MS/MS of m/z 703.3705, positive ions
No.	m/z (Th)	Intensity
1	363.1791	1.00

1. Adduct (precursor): [2M+Na]+
2. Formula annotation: C19H24N4O2
3. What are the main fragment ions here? 363.1791 C19H24N4NaO2+
4. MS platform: Bruker timsTOF Pro 2
5. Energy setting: 20 eV
6. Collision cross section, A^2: 255.3
